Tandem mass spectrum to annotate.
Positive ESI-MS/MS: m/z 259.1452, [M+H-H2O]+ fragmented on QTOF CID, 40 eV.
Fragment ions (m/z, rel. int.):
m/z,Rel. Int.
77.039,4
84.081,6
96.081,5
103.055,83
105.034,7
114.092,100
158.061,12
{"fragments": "158.061 C10H8NO+, 114.092 C6H12NO+, 105.034 C7H5O+, 103.055 C8H7+, 84.081 C5H10N+", "diagnostic_ions": "77.039 = phenyl", "formula": "C15H20N2O3", "rdbe": "7", "groups": "amide, lactam, benzene ring", "smiles": "Cc1ccccc1OC(C)CNC(=O)C1CCC(=O)N1"}
